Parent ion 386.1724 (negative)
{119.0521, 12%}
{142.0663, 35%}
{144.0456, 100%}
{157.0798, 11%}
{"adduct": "[M+HCOO]-", "neutral_mass": "341.1739", "formula": "C19H23N3O3", "fragments": "144.0456 C9H6NO-, 142.0663 C10H8N-", "smiles": "O=C1CCN(C(=O)Cc2cc(-c3ccccc3)on2)CCCCCN1", "instrument": "Bruker timsTOF Pro 2", "collision_energy": "60 eV", "ccs": "191.9"}
